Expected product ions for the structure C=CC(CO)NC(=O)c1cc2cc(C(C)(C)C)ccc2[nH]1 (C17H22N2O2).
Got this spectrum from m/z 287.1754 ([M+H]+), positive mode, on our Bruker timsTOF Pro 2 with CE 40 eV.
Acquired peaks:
+ (up to 5%) | 145.102
++ (5 to 30%) | 172.113 [C12H14N+]
+++ (over 30%) | 157.089 [C11H11N+] / 200.108 [C13H14NO+]
